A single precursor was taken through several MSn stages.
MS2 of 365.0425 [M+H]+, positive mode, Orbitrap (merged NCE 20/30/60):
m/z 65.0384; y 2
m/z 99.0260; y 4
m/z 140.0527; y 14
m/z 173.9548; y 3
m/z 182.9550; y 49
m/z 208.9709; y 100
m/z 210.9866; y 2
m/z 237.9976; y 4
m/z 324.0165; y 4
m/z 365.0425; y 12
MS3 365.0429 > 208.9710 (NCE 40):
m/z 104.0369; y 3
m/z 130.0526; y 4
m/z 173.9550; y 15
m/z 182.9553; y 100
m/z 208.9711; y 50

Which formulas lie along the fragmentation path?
C15H18BrN4S+ -(C7H12N2S)-> C8H6BrN2+
Question: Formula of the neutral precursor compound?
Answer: C15H17BrN4S
Question: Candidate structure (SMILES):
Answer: Cc1nc(C)c(CCNCc2cn3ccc(Br)cc3n2)s1
